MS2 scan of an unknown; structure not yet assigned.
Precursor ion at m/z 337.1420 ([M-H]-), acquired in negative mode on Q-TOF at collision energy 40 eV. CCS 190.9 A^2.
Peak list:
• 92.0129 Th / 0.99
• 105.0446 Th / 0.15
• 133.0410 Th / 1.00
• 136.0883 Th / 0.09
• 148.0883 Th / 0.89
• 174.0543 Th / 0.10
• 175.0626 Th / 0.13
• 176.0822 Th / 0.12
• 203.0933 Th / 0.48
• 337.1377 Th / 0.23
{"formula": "C17H18N6O2", "groups": "amide; aniline nitrogen; furan; pyrazole", "smiles": "CCNc1cc2c(nn1)CCN(C(=O)c1cc(-c3ccco3)[nH]n1)C2"}
